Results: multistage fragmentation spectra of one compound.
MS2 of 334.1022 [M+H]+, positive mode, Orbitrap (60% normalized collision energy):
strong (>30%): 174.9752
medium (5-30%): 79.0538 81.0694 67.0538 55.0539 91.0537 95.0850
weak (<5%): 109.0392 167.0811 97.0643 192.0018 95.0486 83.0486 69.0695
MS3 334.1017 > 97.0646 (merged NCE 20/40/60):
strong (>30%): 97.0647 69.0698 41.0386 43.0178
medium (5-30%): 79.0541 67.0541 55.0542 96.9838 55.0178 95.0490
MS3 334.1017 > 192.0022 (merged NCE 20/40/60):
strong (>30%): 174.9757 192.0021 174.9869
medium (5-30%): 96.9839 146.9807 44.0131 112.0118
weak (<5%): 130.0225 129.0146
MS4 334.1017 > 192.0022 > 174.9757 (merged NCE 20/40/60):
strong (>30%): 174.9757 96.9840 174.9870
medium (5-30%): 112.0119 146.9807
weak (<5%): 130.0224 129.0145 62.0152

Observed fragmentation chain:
C15H19ClF2NO3+ -(C9H10ClF2NO2)-> C6H9O+
C15H19ClF2NO3+ -(C8H14O2)-> C7H5ClF2NO+ -(H3N)-> C7H2ClF2O+
FORMULA: C15H18ClF2NO3
SMILES: O=C(NC(CCO)C1CCOCC1)c1cc(F)c(F)cc1Cl
